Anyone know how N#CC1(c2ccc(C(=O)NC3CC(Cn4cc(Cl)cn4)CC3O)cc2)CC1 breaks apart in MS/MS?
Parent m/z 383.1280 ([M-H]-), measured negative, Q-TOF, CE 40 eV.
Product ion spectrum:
strong (>30%): 100.9916 [C3H2ClN2-]
medium (5-30%): 185.0731 142.0659 [C10H8N-]
weak (<5%): 226.0745 [C10H13ClN3O-] 383.1285 [C20H20ClN4O2-] 365.1189 [C20H18ClN4O-] 279.1135
Ion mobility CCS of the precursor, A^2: 204.0
